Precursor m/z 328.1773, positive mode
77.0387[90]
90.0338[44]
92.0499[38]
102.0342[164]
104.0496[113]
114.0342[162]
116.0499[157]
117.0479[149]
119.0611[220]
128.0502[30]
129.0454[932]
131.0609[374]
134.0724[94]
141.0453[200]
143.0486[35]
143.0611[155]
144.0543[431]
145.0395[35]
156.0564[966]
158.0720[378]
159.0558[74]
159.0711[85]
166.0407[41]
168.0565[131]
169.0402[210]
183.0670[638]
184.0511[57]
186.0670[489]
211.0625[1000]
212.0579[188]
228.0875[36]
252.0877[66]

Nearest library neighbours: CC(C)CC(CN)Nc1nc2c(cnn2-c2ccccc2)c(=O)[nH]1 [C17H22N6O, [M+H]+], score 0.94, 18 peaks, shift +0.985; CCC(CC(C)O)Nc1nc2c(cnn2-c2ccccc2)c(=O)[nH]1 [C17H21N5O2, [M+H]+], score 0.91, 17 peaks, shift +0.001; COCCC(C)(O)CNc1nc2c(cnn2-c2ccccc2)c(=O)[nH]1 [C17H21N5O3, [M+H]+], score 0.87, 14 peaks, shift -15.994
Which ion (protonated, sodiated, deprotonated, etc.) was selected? [M+H]+
Write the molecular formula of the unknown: C17H21N5O2
State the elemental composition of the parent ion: C17H22N5O2+
Peak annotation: 211.0625 C11H7N4O+; 183.0670 C10H7N4+; 77.0387 C6H5+
List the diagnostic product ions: 77.0387 = phenyl
Compound: 6-{[3-hydroxy-2-(propan-2-yl)propyl]amino}-1-phenyl-1H,4H,5H-pyrazolo[3,4-d]pyrimidin-4-one
Deduced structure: C(C)(C)C(CO)CNc1nc2c(cnn2-c2ccccc2)c(=O)[nH]1
Instrument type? Bruker timsTOF Pro 2
CE: 60 eV
Collision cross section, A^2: 176.2
